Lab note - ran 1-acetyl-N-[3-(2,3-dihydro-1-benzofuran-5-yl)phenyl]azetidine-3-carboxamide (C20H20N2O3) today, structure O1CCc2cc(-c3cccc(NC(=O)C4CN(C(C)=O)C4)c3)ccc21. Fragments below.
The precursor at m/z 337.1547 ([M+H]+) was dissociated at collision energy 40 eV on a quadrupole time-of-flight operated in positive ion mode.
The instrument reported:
167.0852 6 C13H11+
195.0819 18 C14H11O+
212.1082 29 C14H14NO+
222.0933 6 C15H12NO+
224.1079 83 C15H14NO+
235.0997 8 C16H13NO+
248.1075 21 C17H14NO+
250.1234 7 C17H16NO+
260.1078 12 C18H14NO+
263.0945 9 C17H13NO2+
264.1016 8 C17H14NO2+
266.1184 100 C17H16NO2+
278.1185 13 C18H16NO2+
Collision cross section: 196.3
